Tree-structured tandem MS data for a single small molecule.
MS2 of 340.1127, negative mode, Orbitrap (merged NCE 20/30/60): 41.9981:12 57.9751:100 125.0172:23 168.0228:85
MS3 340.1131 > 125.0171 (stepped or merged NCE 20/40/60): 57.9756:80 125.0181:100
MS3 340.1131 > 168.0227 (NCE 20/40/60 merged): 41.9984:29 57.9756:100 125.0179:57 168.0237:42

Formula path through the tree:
C18H18N3O2S- -(C13H13NO2)-> C5H5N2S-
C18H18N3O2S- -(C12H12O)-> C6H6N3OS-
ADDUCT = [M-H]-
FORMULA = C18H19N3O2S
SMILES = C1(C)=C(C(N)=O)C(c2c(OCC)ccc3ccccc23)NC(=S)N1
